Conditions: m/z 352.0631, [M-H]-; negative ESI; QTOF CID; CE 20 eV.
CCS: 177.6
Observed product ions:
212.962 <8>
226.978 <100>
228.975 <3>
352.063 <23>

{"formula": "C16H17Cl2N3O2", "smiles": "O=C(Cn1cnc2c(Cl)cc(Cl)cc2c1=O)NC1CCCCC1"}
